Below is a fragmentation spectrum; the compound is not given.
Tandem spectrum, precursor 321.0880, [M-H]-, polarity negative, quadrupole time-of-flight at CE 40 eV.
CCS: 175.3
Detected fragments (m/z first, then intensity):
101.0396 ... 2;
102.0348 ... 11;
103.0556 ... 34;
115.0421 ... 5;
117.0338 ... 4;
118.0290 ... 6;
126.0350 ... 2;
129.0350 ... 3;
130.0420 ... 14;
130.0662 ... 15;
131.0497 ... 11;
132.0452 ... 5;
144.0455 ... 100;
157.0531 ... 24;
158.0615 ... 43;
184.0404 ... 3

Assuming [M-H]-, subtracting the adduct gives 321.0880 + 1.0073 = 322.0953 Da for the neutral.
Q: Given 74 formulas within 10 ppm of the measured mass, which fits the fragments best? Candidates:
C18H14N2O4 -0.2 ppm, 100%
C11H14N8O2S -2.4 ppm, 100%
C13H15ClN6O2 +2.4 ppm, 100%
C12H15N6O3P +3.0 ppm, 100%
C15H15FN2O5 -3.8 ppm, 100%
Parsimony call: C18H14N2O4 (-0.2 ppm, RDBE 13) beats C11H14N8O2S, which covers the fragments equally but needs more heteroatom kinds.
Subformula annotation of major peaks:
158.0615 C10H8NO-, loss of C8H5NO3
157.0531 C10H7NO-, loss of C8H6NO3
144.0455 C9H6NO-, loss of C9H7NO3
132.0452 C8H6NO-, loss of C10H7NO3
130.0662 C9H8N-, loss of C9H5NO4
118.0290 C7H4NO-, loss of C11H9NO3
102.0348 C7H4N-, loss of C11H9NO4
Fragment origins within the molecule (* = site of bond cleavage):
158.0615 *Cc1cc(-c2ccccc2)on1
157.0531 *Cc1cc(-c2ccccc2)on1
144.0455 *c1cc(-c2ccccc2)on1
132.0452 *CC(=O)Nc1cccc(*)c1
Annotation: O=C(O)c1cccc(NC(=O)Cc2cc(-c3ccccc3)on2)c1, C18H14N2O4
